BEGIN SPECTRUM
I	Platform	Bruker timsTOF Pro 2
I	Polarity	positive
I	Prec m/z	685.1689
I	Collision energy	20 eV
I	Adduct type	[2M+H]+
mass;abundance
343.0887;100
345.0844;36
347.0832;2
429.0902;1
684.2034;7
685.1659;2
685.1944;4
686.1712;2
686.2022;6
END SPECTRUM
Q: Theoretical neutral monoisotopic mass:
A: 342.0805
Q: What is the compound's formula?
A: C15H19ClN2O3S
